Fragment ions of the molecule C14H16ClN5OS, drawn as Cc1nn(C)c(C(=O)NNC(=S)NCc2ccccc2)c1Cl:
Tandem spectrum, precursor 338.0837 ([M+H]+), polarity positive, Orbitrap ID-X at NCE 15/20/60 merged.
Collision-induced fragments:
> 30 %: 91.0539 [C7H7+]	131.0369 [C5H8ClN2+]	189.0536 [C6H10ClN4O+]. ≤ 5 %: 59.0237 [CH3N2O+]	90.0102	144.0323 [C5H7ClN3+]	157.0162 [C6H6ClN2O+]	338.0831 [C14H17ClN5OS+].
